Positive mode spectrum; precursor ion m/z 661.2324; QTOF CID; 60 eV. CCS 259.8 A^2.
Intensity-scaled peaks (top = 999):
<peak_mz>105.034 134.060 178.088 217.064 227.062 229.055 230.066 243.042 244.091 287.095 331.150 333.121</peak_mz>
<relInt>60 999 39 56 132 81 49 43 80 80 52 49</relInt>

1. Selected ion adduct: [2M+H]+
2. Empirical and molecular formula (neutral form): C18H19ClN2O2
3. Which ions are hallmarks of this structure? 105.034 = benzoyl
4. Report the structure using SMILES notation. NCc1ccc(C(=O)N2CCOC(c3ccccc3Cl)C2)cc1
